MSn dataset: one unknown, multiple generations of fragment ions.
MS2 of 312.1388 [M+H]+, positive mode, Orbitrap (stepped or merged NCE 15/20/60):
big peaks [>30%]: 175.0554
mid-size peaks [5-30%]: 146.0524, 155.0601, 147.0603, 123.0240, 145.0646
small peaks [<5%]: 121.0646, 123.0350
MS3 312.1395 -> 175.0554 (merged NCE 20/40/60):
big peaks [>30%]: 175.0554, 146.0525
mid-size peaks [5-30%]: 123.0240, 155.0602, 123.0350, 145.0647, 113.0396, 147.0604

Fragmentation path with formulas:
C19H19FNO2+ -(C8H11NO)-> C11H8FO+
Give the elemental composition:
C19H18FNO2
Resolved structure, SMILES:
COc1ccc(CNCc2ccc(-c3ccc(F)cc3)o2)cc1
